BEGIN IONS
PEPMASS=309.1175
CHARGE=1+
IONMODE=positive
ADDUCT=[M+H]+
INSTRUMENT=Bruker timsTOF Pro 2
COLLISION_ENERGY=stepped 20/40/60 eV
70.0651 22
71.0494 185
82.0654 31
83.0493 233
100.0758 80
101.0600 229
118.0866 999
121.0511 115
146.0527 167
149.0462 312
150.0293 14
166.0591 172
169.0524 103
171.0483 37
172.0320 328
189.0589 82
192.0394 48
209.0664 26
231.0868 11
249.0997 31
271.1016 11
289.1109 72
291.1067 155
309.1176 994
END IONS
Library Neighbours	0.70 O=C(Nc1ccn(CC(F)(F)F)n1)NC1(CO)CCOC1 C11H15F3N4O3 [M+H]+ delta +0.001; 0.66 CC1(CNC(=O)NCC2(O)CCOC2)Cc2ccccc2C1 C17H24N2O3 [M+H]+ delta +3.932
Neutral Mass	308.1096
Formula	C11H15F3N4O3
Precursor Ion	C11H16F3N4O3+
Fragments	172.0320 C6H4F2N3O+, 118.0866 C5H12NO2+, 83.0493 C5H7O+
Rdbe	5
Groups	alcohol; urea; pyrazole; trifluoromethyl
Smiles	C(O)C1(NC(=O)Nc2cn(C)nc2C(F)(F)F)CCOC1
